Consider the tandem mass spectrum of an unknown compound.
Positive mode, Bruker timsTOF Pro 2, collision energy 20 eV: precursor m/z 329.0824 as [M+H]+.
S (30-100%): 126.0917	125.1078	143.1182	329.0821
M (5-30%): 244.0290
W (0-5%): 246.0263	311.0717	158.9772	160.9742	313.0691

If [M+H]+ is correct, the neutral compound is 329.0824 - 1.0073 = 328.0751 Da.
Exam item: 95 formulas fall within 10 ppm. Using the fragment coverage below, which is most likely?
C15H18Cl2N2O2 +1.8 ppm, 97%
C14H18ClN2O3P +2.3 ppm, 97%
C10H17FN2O7S +3.3 ppm, 97%
Fragment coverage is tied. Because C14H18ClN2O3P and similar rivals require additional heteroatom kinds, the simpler C15H18Cl2N2O2 is chosen (+1.8 ppm; RDBE 7).
Consistent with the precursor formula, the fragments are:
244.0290 C11H12Cl2NO+, loss of C4H7NO
143.1182 C7H15N2O+, loss of C8H4Cl2O
126.0917 C7H12NO+, loss of C8H7Cl2NO
125.1078 C7H13N2+, loss of C8H6Cl2O2
Structural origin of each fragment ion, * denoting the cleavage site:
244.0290 *CC(C)NC(=O)Cc1cc(Cl)ccc1Cl
143.1182 *NC(C)CN1CCCC1=O
126.0917 *C(C)CN1CCCC1=O
Annotation: O=C1CCCN1CC(C)NC(=O)Cc1cc(Cl)ccc1Cl, C15H18Cl2N2O2
